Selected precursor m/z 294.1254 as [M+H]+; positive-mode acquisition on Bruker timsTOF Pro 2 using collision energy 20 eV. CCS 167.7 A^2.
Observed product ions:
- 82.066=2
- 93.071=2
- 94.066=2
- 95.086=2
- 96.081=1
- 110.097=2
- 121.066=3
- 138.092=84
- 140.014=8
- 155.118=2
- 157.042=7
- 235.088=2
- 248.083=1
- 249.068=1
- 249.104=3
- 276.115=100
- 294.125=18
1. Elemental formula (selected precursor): C14H17FN3O3+
2. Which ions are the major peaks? 276.115 C14H15FN3O2+, 157.042 C6H6FN2O2+, 140.014 C6H3FNO2+, 138.092 C8H12NO+
3. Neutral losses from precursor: H2O (water) to 276.115
4. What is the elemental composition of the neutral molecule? C14H16FN3O3
5. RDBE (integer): 8
6. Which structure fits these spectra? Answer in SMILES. O=C1CCC(NC(=O)c2cc(F)cnc2O)C2(CCC2)N1
